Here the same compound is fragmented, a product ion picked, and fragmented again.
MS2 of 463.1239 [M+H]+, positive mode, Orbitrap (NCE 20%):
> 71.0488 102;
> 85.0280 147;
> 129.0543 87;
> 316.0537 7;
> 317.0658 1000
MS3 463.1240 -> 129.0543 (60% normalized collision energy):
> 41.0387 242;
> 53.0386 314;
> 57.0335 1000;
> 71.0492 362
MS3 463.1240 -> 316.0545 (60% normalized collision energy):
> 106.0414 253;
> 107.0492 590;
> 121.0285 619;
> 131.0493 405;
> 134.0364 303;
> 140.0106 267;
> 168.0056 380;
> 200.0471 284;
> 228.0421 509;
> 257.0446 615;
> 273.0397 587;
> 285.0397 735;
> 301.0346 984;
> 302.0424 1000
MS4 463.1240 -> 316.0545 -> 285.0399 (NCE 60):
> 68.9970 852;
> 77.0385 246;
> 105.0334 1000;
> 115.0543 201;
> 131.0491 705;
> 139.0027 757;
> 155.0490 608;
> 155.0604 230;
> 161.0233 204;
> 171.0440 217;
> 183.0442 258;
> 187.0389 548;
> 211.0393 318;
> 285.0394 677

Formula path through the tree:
C22H23O11+ -(C16H14O8)-> C6H9O3+
Proposed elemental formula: C22H22O11. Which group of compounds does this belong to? Phenylpropanoids and polyketides > Flavonoids > Flavonoid glycosides. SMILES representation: COc1cc(O)c2c(=O)c(OC3OC(C)C(O)C(O)C3O)c(-c3ccc(O)cc3)oc2c1O.
